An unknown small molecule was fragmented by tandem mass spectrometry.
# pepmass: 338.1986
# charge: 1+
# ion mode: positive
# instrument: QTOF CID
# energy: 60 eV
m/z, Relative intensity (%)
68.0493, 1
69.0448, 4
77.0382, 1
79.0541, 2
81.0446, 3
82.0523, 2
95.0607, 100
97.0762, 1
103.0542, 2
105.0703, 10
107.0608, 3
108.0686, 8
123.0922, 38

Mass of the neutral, [M+H]+ basis: 338.1986 - 1.0073 = 337.1913 Da
Formula: C19H23N5O, +3.2 ppm, RDBE 11 (one of 21 candidates at 10 ppm).
Explaining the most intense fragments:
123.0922 C7H11N2+, loss of C12H13N3O
108.0686 C6H8N2+, loss of C13H16N3O
105.0703 C8H9+, loss of C11H15N5O
95.0607 C5H7N2+, loss of C14H17N3O
69.0448 C3H5N2+, loss of C16H19N3O
Answer: C19H23N5O, CCn1ccnc1C(C)NC(=O)c1ccn(CCc2ccccc2)n1
